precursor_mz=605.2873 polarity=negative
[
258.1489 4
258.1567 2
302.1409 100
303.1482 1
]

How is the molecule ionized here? [2M-H]-
Anyone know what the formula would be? C17H21NO4
Precursor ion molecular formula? C34H41N2O8-
Which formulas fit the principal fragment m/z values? 302.1409 C17H20NO4-; 258.1489 C16H20NO2-
2D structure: COc1ccccc1C(=O)N1CCC(C(=O)O)C2CCCC21
Proposed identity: 1-(2-methoxybenzoyl)-octahydro-1H-cyclopenta[b]pyridine-4-carboxylic acid
Instrument: Bruker timsTOF Pro 2
Energy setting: 40 eV
CCS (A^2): 244.5
